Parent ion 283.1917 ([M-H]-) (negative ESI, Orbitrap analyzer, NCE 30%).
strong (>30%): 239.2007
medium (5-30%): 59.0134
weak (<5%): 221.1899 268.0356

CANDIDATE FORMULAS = C16H28O4 (+0.8 ppm), C7H22F2N10 (-2.5 ppm), C17H24N4 (-3.9 ppm)
FORMULA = C16H28O4
PRECURSOR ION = C16H27O4-
FRAGMENTS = 239.2007 C15H27O2-; 59.0134 C2H3O2-
CLASS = Organoheterocyclic compounds > Oxepanes
SMILES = CCCCCCC1OC23OC1CCC2CCC(O)C3O
